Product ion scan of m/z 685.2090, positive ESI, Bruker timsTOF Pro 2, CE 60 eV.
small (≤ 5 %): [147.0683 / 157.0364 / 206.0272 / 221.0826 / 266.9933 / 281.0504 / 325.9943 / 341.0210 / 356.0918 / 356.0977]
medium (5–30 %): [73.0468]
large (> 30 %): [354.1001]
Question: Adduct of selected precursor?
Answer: [2M+Na]+
Question: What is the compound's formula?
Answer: C15H17N5O2S
Question: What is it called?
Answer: 4-(2-methylpropyl)-N-{[1,2,4]triazolo[1,5-a]pyrimidin-2-yl}benzene-1-sulfonamide
Question: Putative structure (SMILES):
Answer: CC(C)Cc1ccc(S(=O)(=O)Nc2nc3ncccn3n2)cc1
